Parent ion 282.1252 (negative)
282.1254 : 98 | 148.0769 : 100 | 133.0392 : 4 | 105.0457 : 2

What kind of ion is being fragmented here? [M-H]-. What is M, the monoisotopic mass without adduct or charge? 283.1321. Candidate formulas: C8H19ClFN7O (+0.4 ppm), C9H17N9S (-1.0 ppm), C16H17N3O2 (+1.4 ppm), C10H19F2N3O4 (-6.7 ppm); 21 CHNOPSFCl formulas within 10 ppm. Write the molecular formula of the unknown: C16H17N3O2. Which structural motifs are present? amide, benzene ring, pyridine. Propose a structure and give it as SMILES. CC(=O)Nc1ccc(CC(=O)NCc2ccncc2)cc1. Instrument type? Bruker timsTOF Pro 2. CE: 20 eV. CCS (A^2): 172.7.
